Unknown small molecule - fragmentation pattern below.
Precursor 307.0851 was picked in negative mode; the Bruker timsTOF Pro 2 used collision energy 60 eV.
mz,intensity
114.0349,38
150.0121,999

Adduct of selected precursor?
[M+HCOO]-
Molecular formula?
C14H15ClN2O
Top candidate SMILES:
c12ccc(Cl)cc1ccn2CCNC(=O)C1CC1
